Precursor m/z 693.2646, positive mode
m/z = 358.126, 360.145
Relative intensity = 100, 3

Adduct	[2M+Na]+
Formula	C17H21NO6
Instrument	Bruker timsTOF Pro 2
Collision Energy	20/40/60 eV combined
Ccs	261.1
